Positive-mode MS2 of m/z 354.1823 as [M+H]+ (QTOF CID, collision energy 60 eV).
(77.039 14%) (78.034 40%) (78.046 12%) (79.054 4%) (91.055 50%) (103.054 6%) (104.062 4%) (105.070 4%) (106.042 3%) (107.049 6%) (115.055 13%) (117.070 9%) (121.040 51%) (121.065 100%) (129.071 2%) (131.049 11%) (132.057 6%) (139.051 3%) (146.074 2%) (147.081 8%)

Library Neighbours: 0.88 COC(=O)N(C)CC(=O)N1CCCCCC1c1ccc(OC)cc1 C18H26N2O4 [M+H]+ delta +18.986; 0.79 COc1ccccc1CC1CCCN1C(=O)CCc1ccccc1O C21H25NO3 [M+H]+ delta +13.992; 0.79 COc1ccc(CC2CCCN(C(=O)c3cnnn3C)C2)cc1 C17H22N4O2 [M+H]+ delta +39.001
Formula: C20H23N3O3
Precursor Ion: C20H24N3O3+
Fragments: 131.049 C9H7O+, 121.065 C8H9O+, 121.040 C6H5N2O+, 115.055 C9H7+, 91.055 C7H7+, 78.046 C6H6+, 78.034 C5H4N+, 77.039 C6H5+
Smiles: COc1ccc(C2CCCCCN2C(=O)c2ccc(C(N)=O)cn2)cc1
